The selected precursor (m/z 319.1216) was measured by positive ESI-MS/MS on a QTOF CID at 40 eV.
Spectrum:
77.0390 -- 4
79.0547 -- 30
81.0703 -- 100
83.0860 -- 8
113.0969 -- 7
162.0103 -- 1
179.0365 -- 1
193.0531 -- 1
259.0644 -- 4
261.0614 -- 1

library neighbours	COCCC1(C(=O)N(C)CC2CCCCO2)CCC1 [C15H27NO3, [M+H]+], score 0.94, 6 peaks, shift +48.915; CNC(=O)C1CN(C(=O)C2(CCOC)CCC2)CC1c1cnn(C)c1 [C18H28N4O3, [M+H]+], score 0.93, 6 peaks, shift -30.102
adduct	[M+H]+
formula	C17H19ClN2O2
fragments	259.0644 C14H12ClN2O+; 113.0969 C7H13O+; 83.0860 C6H11+; 81.0703 C6H9+; 79.0547 C6H7+
name	N-(8-chloroquinolin-2-yl)-1-(2-methoxyethyl)cyclobutane-1-carboxamide
smiles	COCCC1(C(=O)Nc2ccc3cccc(Cl)c3n2)CCC1
